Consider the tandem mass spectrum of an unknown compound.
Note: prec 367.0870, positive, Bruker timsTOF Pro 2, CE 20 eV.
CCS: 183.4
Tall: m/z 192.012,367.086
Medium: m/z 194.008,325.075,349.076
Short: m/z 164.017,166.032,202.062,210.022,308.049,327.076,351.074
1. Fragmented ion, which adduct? [M+H]+
2. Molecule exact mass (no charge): 366.0787
3. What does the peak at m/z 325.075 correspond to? C16H13N4O2S+
4. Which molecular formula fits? C18H14N4O3S
5. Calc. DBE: 14
6. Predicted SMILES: c1(-c2cccs2)nc(C(=O)Nc2ccccc2-c2nnc(C)o2)c(C)o1
